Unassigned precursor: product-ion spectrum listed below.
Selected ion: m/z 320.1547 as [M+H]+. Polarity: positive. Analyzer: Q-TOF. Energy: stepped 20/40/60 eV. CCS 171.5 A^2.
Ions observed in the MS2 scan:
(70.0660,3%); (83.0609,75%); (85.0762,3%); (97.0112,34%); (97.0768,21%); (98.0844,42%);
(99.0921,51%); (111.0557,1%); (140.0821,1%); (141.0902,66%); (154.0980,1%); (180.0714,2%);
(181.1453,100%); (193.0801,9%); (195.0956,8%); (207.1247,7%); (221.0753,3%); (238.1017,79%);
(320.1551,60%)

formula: C15H21N5OS
smiles: N1(C)CCN(C(=O)NCc2ccsc2)CC1c1nccn1C
name: 4-methyl-3-(1-methyl-1H-imidazol-2-yl)-N-[(thiophen-3-yl)methyl]piperazine-1-carboxamide
